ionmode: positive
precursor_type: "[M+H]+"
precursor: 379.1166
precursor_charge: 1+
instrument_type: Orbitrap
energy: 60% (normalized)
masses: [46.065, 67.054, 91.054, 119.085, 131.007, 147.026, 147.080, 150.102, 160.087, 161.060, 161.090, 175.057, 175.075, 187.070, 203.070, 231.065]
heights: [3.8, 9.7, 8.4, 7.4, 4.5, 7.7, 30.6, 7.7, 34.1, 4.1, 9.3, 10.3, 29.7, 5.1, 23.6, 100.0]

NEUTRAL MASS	378.1103
FORMULA	C22H18O6
PRECURSOR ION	C22H19O6+
FRAGMENTS	231.065 C13H11O4+, 203.070 C12H11O3+, 175.075 C11H11O2+
RDBE	14
SMILES	Cc1cc2oc(=O)c(C)c(C)c2c2c1C(=O)CC(c1ccc3c(c1)OCO3)O2
